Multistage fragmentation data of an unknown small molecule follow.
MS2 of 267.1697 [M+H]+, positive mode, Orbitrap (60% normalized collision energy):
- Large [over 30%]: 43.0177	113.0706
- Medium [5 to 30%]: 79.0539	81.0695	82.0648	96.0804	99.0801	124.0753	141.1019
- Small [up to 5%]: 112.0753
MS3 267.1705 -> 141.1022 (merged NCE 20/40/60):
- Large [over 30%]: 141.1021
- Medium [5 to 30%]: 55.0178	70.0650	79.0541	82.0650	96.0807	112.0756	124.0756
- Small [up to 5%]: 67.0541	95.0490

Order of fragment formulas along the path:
C14H23N2O3+ -(C7H10O2)-> C7H13N2O+
Top-ranked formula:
C14H22N2O3
Predicted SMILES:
CC1CC(C)C(C(=O)N2CCC3(CNC(=O)C3)C2)O1
